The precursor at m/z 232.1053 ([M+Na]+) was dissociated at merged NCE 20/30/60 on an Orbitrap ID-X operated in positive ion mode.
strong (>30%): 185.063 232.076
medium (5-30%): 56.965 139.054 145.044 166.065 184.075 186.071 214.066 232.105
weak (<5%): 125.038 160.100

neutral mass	209.1164
candidate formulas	C10H15N3O2 (-1.7 ppm), C5H16ClN7 (+2.4 ppm)
formula	C10H15N3O2
smiles	Cc1c(C(=O)O)nnn1CC1CCCC1
name	1-(cyclopentylmethyl)-5-methyl-1H-1,2,3-triazole-4-carboxylic acid
